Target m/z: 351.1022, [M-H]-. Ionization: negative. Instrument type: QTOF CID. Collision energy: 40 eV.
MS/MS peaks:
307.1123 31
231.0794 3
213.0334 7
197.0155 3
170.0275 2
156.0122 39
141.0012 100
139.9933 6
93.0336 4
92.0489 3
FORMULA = C16H20N2O5S
SMILES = O=C(O)c1ccc(S(=O)(=O)NCC(=O)N2CC3CCCC3C2)cc1
NAME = 4-[(2-{octahydrocyclopenta[c]pyrrol-2-yl}-2-oxoethyl)sulfamoyl]benzoic acid
